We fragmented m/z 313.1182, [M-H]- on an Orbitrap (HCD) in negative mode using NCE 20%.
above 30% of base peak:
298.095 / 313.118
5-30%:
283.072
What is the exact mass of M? 314.1267. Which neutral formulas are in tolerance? C17H21ClF2O (+1.8 ppm), C8H17F3N8S (+1.8 ppm), C17H18N2O4 (-3.8 ppm); 23 CHNOPSFCl formulas within 5 ppm. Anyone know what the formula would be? C17H18N2O4. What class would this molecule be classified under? Indoles and derivatives / Pyridoindoles. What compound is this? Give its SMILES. CCc1c(C(=O)OC)ncc2[nH]c3cc(OC)c(OC)cc3c12. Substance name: DMCM.
